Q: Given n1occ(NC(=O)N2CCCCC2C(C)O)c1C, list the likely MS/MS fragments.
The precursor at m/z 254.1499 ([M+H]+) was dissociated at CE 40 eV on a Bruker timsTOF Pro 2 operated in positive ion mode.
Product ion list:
     Peak m/z    norm. int.         label
-----------------------------------------
     112.1124           999       C7H14N+
      84.0805           308       C5H10N+
      95.0859            71        C7H11+
     110.0965            58       C7H12N+
     130.1228            56      C7H16NO+
      70.0647            49        C4H8N+
      82.0654            32        C5H8N+
     138.0914            31      C8H12NO+
CCS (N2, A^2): 156.7
